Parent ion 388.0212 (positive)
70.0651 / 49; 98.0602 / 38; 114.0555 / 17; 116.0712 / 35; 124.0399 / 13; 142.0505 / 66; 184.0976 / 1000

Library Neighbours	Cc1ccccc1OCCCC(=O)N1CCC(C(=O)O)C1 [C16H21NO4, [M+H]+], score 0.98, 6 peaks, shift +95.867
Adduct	[M+H]+
Formula	C15H18BrNO4S
Diagnostic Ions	70.0651 = pyrrolinium (proline/pyrrolidine immonium)
Smiles	O=C(O)C1CCN(C(=O)CCCS(=O)c2ccc(Br)cc2)C1
Instrument	Bruker timsTOF Pro 2
Collision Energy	40 eV
Ccs	179.6
